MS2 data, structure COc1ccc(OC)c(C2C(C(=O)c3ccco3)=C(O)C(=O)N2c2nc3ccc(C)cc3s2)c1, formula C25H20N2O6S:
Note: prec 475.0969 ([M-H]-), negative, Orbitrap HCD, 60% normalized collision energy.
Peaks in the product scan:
strong (>30%): 91.018 [C6H3O-] 135.008 [C7H3O3-] 147.044 [C9H7O2-] 163.033 [C8H7N2S-] 242.058
medium (5-30%): 67.018 [C4H3O-] 182.037 227.034
